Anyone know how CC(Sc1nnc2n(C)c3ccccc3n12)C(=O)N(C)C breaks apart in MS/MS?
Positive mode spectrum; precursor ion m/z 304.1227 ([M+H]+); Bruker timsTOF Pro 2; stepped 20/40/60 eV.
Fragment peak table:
72.0444	28	C3H6NO+
72.0807	163	C4H10N+
100.0758	54	C5H10NO+
104.0496	24
118.0526	21
119.0605	78
129.0450	35
131.0608	129
146.0717	128
160.0094	45
172.0857	31
173.0843	29
175.0331	326
189.0361	35
203.0384	38	C9H7N4S+
205.0542	34	C9H9N4S+
231.0702	117	C11H11N4S+
259.0651	999	C12H11N4OS+
261.0619	62
304.1228	77	C14H18N5OS+
CCS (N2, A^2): 166.6
